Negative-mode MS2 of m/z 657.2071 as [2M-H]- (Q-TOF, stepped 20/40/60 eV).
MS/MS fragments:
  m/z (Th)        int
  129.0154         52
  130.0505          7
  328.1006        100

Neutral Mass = 329.1075
Formula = C15H17F2NO5
Smiles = O=C(O)C1COCCN1C(=O)CCCOc1ccc(F)cc1F
